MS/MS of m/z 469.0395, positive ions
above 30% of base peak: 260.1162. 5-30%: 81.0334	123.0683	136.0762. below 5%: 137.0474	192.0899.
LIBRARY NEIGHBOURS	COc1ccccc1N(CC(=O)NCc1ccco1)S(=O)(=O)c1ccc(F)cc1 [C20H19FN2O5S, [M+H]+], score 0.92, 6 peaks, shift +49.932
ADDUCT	[M+H]+
FORMULA	C20H18Cl2N2O5S
SMILES	COc1ccccc1N(CC(=O)NCc1ccco1)S(=O)(=O)c1cc(Cl)ccc1Cl
INSTRUMENT	Bruker timsTOF Pro 2
COLLISION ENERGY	20 eV
CCS	199.9
